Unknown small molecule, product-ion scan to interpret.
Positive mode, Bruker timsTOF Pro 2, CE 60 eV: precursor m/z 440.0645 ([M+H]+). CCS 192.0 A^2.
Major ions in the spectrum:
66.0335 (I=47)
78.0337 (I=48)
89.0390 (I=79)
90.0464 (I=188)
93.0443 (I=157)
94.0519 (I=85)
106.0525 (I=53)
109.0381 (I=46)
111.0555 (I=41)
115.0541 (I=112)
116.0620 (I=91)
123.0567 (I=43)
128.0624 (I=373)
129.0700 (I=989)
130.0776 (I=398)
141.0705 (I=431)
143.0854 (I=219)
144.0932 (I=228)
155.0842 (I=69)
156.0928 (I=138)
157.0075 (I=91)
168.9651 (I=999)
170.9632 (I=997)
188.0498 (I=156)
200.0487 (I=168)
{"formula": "C18H22BrN3O3S", "smiles": "CNS(=O)(=O)c1ccc(NCC2(c3cccc(Br)c3)CCOCC2)nc1"}
